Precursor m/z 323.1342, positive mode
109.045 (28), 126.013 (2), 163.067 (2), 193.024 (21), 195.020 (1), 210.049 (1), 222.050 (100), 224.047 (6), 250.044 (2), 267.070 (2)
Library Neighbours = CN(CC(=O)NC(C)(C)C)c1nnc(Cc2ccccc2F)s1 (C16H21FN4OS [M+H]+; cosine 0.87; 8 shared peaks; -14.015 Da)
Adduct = [M+H]+
Candidate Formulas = C9H18F4N4O4 (+1.6 ppm), C15H19FN4OS (+1.7 ppm), C8H16F2N10S (+6.5 ppm), C17H22O4S (+9.4 ppm); 47 CHNOPSFCl formulas within 10 ppm
Formula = C15H19FN4OS
Diagnostic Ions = 109.045 = fluorobenzyl
Smiles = CC(C)(C)NC(=O)CNc1nnc(Cc2ccc(F)cc2)s1
Instrument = Bruker timsTOF Pro 2
Collision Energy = 40 eV
Ccs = 183.3
